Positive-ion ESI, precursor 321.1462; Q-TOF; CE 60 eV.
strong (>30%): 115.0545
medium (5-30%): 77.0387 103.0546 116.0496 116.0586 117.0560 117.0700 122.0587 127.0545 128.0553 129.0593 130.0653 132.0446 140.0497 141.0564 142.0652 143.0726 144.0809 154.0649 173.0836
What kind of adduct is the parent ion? [M+H]+
Monoisotopic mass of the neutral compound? 320.1386
Calculated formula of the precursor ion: C17H17N6O+
What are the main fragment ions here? 144.0809 C10H10N+; 143.0726 C10H9N+; 142.0652 C10H8N+; 127.0545 C10H7+; 116.0496 C8H6N+
The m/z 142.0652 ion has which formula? C10H8N+
Which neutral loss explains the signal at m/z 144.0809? C7H7N5O
What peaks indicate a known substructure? 77.0387 = phenyl
From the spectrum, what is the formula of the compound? C17H16N6O
RDB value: 13
What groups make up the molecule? methoxy; aniline nitrogen; benzene ring; pyridine; pyrimidine
Best-matching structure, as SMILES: n12ncnc1nc(C)cc2NCc1cc(OC)nc2ccccc12
